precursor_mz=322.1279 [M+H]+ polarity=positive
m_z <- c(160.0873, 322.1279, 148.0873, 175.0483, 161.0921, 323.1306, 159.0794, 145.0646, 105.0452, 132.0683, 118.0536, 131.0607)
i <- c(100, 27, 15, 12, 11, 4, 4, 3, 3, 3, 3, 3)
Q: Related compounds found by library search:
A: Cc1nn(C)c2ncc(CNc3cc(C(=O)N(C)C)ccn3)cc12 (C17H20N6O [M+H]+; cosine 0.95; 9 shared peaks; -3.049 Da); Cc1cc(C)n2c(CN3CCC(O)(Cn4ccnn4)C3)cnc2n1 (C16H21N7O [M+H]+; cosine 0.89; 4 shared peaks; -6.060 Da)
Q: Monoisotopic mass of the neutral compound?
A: 321.1201
Q: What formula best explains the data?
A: C15H14F3N5
Q: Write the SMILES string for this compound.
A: c1cc(C(F)(F)F)cc(NCc2cnc3c(c2)c(C)nn3C)n1
Q: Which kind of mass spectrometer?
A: Bruker timsTOF Pro 2
Q: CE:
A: 20/40/60 eV combined
Q: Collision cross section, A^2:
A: 174.8
